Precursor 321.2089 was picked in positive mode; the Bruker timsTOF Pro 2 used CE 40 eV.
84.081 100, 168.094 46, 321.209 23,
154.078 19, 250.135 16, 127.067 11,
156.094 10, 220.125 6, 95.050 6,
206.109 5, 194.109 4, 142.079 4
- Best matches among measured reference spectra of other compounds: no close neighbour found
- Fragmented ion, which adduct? [M+H]+
- Exact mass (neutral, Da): 320.2012
- Possible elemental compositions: C17H25FN4O (+1.2 ppm), C16H32O4S (-1.6 ppm), C15H30FN2O2P (-4.0 ppm); 17 CHNOPSFCl formulas within 10 ppm
- Which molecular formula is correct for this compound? C17H25FN4O
- Substructure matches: tertiary amine, pyrrolidine, pyrimidine, aryl fluoride
- SMILES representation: CCc1ncnc(N2CC3COCC3(CN3CCCC3)C2)c1F
